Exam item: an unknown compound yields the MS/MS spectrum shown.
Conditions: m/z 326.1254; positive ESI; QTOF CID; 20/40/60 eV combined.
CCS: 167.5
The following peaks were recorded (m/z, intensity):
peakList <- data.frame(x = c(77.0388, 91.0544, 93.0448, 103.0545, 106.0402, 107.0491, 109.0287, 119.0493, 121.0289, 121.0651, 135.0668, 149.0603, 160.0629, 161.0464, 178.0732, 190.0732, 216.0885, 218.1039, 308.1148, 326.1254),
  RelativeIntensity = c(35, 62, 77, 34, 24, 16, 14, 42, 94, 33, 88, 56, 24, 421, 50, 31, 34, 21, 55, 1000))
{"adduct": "[M+H]+", "formula": "C16H15N5O3", "smiles": "Cc1ccnc2nc(C(=O)NCC3COc4ccccc4O3)nn12"}
